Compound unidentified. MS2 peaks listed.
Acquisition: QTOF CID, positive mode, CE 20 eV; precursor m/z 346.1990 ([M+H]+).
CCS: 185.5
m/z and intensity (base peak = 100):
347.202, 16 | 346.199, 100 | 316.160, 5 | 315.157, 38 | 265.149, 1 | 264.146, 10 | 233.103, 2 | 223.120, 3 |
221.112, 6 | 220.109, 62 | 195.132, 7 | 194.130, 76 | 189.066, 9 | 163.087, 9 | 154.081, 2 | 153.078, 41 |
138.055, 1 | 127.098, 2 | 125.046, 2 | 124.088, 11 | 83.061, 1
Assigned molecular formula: C16H23N7O2. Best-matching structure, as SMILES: CCn1nc(C)nc1NC(=O)C1CCC(=O)N(C)C1c1nccn1C.
